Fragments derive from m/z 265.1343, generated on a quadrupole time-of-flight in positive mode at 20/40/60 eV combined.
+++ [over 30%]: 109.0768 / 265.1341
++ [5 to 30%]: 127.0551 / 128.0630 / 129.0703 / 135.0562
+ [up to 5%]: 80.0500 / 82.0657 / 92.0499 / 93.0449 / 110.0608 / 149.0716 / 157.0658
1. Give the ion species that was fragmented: [M+H]+
2. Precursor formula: C17H17N2O+
3. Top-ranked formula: C17H16N2O
4. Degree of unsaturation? 11
5. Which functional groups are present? amide, benzene ring, pyridine
6. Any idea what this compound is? N-(5-methylpyridin-3-yl)-1H,1aH,6H,6aH-cyclopropa[a]indene-1-carboxamide
7. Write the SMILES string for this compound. Cc1cncc(NC(=O)C2C3Cc4ccccc4C32)c1
